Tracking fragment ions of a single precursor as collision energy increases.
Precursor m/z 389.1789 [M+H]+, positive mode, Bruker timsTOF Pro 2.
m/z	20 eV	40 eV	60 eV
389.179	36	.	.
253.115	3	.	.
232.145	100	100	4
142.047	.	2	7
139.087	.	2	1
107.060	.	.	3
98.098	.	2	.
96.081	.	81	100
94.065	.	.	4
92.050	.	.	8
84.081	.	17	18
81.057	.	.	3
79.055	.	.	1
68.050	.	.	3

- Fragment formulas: 96.081 C6H10N+, 84.081 C5H10N+
- Proposed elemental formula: C20H22F2N4O2
- SMILES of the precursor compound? C1CCCC(C(=O)Nc2cc(F)cc(F)c2)N1CC(=O)NCc1cccnc1
